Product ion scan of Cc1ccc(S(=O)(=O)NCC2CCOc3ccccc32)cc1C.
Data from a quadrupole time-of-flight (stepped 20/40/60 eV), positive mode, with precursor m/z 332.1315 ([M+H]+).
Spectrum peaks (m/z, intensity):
- Dominant [30-100%]: 91.0545 147.0810
- Intermediate [5-30%]: 77.0386 107.0494 119.0860 132.0575
- Minor [0-5%]: 78.0479 79.0550 103.0551 105.0328 105.0692 117.0695 129.0702 131.0489 149.0573
Ion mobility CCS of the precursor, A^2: 186.2
